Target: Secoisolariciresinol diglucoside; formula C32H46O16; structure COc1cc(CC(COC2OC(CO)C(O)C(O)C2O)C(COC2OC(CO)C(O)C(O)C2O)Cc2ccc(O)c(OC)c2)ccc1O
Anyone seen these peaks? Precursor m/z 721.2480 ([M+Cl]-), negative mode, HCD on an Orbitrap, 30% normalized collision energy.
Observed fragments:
MZ | 89.0239 | 101.0241 | 119.0344 | 361.1642 | 523.2168 | 685.2686
Abund | 22 | 11 | 14 | 19 | 100 | 80
